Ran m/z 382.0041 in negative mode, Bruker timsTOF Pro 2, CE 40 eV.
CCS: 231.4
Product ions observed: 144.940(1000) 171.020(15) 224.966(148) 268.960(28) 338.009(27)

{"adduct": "[M-H]-", "formula": "C14H14BrN3O5", "fragments": "224.966 C8H6BrN2O-, 144.940 C3H2BrN2-", "smiles": "O=C(O)C1COCCN1C(=O)c1ccc(Cn2cc(Br)cn2)o1"}
